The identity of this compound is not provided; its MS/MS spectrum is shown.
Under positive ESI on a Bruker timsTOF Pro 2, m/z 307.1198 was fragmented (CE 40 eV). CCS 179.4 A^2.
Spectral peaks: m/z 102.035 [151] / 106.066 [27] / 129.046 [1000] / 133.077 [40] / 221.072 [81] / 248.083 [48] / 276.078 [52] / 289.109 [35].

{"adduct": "[M+H]+", "neutral_losses": "CH5N (methylamine) to 276.078", "formula": "C17H14N4O2", "smiles": "CNC(=O)c1cccc(NC(=O)c2cnc3ccccc3n2)c1"}
